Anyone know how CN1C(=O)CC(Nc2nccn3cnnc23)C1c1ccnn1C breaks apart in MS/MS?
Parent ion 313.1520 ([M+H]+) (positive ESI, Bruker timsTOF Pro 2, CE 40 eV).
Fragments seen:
94.065 7
96.045 11 (C5H6NO+)
109.051 8
109.076 4 (C6H9N2+)
119.061 15 (C7H7N2+)
120.068 8 (C7H8N2+)
121.076 25 (C7H9N2+)
136.062 51 (C5H6N5+)
147.055 8 (C8H7N2O+)
150.103 20 (C8H12N3+)
163.074 7
178.098 100 (C9H12N3O+)
CCS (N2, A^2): 170.3
